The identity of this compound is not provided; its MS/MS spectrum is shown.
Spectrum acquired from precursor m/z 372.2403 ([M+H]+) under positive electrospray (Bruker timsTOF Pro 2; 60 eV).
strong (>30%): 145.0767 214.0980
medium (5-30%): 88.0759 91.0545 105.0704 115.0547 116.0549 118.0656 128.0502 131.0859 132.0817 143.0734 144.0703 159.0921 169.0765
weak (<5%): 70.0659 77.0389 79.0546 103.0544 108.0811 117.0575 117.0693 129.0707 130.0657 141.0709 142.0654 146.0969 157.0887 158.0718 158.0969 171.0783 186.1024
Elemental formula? C20H29N5O2. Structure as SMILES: c1(C)nn(-c2ccc(C)cc2C)nc1C(=O)NCC(C)(C)N1CCOCC1. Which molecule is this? 2-(2,4-dimethylphenyl)-5-methyl-N-[2-methyl-2-(morpholin-4-yl)propyl]-2H-1,2,3-triazole-4-carboxamide.
